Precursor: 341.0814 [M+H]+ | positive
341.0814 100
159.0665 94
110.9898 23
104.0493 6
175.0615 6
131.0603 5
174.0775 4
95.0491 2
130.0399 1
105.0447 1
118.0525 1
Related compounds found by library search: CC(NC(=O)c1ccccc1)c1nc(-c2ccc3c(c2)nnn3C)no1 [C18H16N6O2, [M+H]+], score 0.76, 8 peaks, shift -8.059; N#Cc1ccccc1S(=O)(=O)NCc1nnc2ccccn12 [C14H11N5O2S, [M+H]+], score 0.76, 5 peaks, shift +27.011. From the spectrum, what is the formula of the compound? C15H12N6O2S. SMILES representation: Cn1nnc2ccc(-c3noc(CNC(=O)c4cccs4)n3)cc21. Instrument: Orbitrap ID-X. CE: merged NCE 20/45/60.
